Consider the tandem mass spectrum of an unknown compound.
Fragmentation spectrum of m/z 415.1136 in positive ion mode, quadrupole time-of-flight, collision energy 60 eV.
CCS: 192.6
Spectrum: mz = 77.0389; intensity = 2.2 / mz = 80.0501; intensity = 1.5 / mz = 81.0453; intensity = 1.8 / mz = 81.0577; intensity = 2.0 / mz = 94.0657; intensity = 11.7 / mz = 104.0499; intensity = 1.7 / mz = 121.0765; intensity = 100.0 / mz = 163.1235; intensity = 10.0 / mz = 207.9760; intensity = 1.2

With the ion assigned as [M+H]+, the free molecule has mass 415.1136 - 1.0073 = 414.1063.
Elemental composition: C20H23BrN4O, +1.9 ppm, RDBE 11.
Proposed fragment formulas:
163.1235 C10H15N2+, loss of C10H9BrN2O
121.0765 C7H9N2+, loss of C13H15BrN2O
94.0657 C6H8N+, loss of C14H16BrN3O
Possible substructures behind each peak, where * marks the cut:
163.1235 *C1CCCc2cn(C(C)C)nc21
On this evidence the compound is 2-(6-bromo-1H-indol-3-yl)-N-[2-(propan-2-yl)-4,5,6,7-tetrahydro-2H-indazol-7-yl]acetamide (C20H23BrN4O), SMILES CC(C)n1cc2c(n1)C(NC(=O)Cc1c[nH]c3cc(Br)ccc13)CCC2.
